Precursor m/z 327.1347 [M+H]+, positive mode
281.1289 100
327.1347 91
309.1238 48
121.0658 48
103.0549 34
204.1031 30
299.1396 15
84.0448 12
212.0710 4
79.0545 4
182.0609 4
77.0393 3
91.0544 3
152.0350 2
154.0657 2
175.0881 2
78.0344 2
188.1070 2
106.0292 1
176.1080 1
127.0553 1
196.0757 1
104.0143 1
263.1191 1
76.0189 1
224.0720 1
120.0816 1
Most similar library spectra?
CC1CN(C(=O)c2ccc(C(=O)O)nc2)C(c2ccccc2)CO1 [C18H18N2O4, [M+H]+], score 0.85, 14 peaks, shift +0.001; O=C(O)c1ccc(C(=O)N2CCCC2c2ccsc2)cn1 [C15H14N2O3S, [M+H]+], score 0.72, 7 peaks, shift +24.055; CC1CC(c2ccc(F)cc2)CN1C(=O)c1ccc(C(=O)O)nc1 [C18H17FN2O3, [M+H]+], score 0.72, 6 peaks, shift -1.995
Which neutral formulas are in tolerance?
C14H25F2O2PS (-2.1 ppm), C18H18N2O4 (+2.4 ppm), C10H22N4O6S (+4.3 ppm), C13H27ClN2OS2 (+6.4 ppm), C13H16F2N6O2 (-8.8 ppm); 56 CHNOPSFCl formulas within 10 ppm
What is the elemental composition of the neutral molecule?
C18H18N2O4
Identify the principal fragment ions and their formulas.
309.1238 C18H17N2O3+; 281.1289 C17H17N2O2+; 204.1031 C12H14NO2+; 121.0658 C8H9O+; 103.0549 C8H7+
Neutral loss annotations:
H2O (water) to 309.1238, CH2O2 (formic acid (or H2O + CO)) to 281.1289
Compound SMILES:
CC1CN(C(=O)c2ccc(C(=O)O)nc2)CC(c2ccccc2)O1
What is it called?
5-(2-methyl-6-phenylmorpholine-4-carbonyl)pyridine-2-carboxylic acid
Which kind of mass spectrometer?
Bruker timsTOF Pro 2
Collision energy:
20/40/60 eV combined
CCS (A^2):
179.9
